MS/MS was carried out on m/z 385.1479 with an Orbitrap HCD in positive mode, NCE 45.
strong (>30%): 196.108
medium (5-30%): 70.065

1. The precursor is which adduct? [M+H]+
2. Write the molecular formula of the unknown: C17H19F3N4O3
3. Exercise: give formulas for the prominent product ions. 196.108 C9H14N3O2+; 70.065 C4H8N+
4. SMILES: CN1C(=O)NC2(CCN(CC(=O)Nc3ccccc3C(F)(F)F)CC2)C1=O
